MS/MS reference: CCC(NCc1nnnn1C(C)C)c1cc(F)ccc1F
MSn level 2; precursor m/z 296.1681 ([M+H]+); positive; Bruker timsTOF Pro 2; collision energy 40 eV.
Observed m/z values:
strong (>30%): 127.0358
medium (5-30%): 100.0621 155.0673
weak (<5%): 71.0356
CCS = 166.2
